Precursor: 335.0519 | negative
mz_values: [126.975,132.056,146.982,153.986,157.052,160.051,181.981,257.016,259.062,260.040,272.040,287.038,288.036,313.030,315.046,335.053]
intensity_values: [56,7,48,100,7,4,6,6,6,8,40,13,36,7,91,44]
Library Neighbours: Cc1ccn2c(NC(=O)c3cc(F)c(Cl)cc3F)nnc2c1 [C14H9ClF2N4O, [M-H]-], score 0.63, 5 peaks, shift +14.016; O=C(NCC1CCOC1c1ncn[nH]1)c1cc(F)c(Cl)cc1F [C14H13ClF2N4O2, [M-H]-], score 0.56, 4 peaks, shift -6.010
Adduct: [M-H]-
Formula: C15H11ClF2N4O
Fragments: 315.046 C15H9ClFN4O-, 288.036 C14H8ClFN3O-, 153.986 C7H2ClFN-, 146.982 C6H2ClF2-, 126.975 C6HClF-
Smiles: c1nn(C)c2ncc(C(=O)NCc3cc(F)c(Cl)cc3F)cc12
Name: N-[(4-chloro-2,5-difluorophenyl)methyl]-1-methyl-1H-pyrazolo[3,4-b]pyridine-5-carboxamide
Instrument: Bruker timsTOF Pro 2
Collision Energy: stepped 20/40/60 eV
Ccs: 176.6
